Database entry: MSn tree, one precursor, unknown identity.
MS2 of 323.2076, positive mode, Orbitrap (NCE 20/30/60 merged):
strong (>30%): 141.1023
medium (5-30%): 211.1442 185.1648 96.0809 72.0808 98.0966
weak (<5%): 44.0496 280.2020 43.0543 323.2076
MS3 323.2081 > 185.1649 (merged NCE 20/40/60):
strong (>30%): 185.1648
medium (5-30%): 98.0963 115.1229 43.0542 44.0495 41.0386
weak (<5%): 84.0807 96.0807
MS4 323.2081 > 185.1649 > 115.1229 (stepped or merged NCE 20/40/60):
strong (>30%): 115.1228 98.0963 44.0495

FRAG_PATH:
C16H27N4O3+ -(C6H6N2O2)-> C10H21N2O+ -(C4H6O)-> C6H15N2+
1. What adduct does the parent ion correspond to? [M+H]+
2. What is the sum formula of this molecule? C16H26N4O3
3. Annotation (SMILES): Cc1noc(C)c1NC(=O)N1CCCC(CNC(=O)C(C)C)C1
